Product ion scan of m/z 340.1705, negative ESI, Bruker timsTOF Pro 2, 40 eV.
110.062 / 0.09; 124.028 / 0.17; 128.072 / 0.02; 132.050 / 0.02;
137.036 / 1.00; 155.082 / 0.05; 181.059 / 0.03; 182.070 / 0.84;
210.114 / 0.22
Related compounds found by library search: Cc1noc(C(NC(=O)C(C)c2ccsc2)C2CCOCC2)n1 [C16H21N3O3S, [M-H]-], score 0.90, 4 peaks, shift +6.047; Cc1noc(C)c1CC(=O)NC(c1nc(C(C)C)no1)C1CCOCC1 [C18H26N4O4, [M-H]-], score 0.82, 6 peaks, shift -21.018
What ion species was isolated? [M-H]-
Which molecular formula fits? C16H27N3O3S
Precursor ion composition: C16H26N3O3S-
Fragment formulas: 110.062 C6H8NO-
How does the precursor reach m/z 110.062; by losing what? C10H18N2O2S
Which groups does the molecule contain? amide, thioether
Annotation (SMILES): O=C(NC(c1nc(C(C)C)no1)C1CCOCC1)C(CC)SC
Compound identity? 2-(methylsulfanyl)-N-[(oxan-4-yl)[3-(propan-2-yl)-1,2,4-oxadiazol-5-yl]methyl]butanamide
